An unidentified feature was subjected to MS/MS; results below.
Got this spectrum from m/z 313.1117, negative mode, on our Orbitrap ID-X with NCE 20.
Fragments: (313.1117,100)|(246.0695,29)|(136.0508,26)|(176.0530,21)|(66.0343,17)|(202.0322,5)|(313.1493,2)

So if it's [M-H]-, the molecule itself is 313.1117 + 1.0073 = 314.1190 Da.
Note: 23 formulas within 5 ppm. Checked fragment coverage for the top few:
C13H16F2N4O3 -0.2 ppm, 74%
C16H18N4OS -3.7 ppm, 100%
C10H17F3N4O4 -3.9 ppm, 74%
C9H23N4O4PS +3.9 ppm, 74%
C8H20ClFN8S -4.6 ppm, 100%
Coverage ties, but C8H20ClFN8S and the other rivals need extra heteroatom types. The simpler C16H18N4OS is right (-3.7 ppm; RDBE 10).
MS2 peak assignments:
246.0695 C12H12N3OS-, loss of C4H5N
202.0322 C11H8NOS-, loss of C5H9N3
176.0530 C10H10NS-, loss of C6H7N3O
136.0508 C6H6N3O-, loss of C10H11NS
66.0343 C4H4N-, loss of C12H13N3OS
Likely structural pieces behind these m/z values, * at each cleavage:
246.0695 *C(CC(=O)Nc1c(C)n[nH]c1C)c1ccsc1
202.0322 *C(=O)CC(c1ccsc1)n1cccc1
176.0530 *CC(c1ccsc1)n1cccc1
136.0508 *C(=O)Nc1c(C)n[nH]c1C
Answer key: EiM08-39301 (C16H18N4OS); SMILES Cc1n[nH]c(C)c1NC(=O)CC(c1ccsc1)n1cccc1
